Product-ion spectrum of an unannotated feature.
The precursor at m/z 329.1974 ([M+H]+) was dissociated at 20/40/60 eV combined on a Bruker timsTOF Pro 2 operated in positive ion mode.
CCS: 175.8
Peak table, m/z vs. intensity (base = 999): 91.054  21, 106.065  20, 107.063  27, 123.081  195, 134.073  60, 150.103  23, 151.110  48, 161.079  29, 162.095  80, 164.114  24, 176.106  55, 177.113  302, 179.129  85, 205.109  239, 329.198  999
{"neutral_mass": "328.1899", "precursor_ion": "C18H25N4O2+", "fragments": "205.109 C10H13N4O+, 179.129 C9H15N4+, 177.113 C9H13N4+, 134.073 C7H8N3+, 123.081 C8H11O+", "formula": "C18H24N4O2", "rdbe": "9", "groups": "amide; aniline nitrogen; furan", "name": "1-[3-(dimethylamino)-5H,6H,7H,8H-pyrido[4,3-c]pyridazin-6-yl]-2-(2,5-dimethylfuran-3-yl)propan-1-one", "smiles": "N1(C(=O)C(C)c2cc(C)oc2C)CCc2nnc(N(C)C)cc2C1"}
